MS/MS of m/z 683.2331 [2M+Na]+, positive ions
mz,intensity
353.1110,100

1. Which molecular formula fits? C17H18N2O5
2. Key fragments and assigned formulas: 353.1110 C17H18N2NaO5+
3. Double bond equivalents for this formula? 10
4. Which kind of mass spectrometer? Bruker timsTOF Pro 2
5. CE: 20 eV
6. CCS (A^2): 251.7
